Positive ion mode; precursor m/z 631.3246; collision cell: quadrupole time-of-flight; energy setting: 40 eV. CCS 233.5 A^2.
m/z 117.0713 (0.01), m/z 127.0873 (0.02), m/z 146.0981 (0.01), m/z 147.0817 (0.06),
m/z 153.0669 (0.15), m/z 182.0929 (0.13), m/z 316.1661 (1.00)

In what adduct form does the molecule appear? [2M+H]+. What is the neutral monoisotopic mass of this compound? 315.1583. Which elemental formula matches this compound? C17H21N3O3. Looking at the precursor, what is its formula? C34H43N6O6+. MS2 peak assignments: 316.1661 C17H22N3O3+, 182.0929 C8H12N3O2+, 153.0669 C7H9N2O2+, 147.0817 C10H11O+. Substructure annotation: alcohol; nitrile; urea; benzene ring; pyrrolidine. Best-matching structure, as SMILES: N#CCC1(O)CCN(C(=O)NCc2cccc3c2CCOC3)C1.
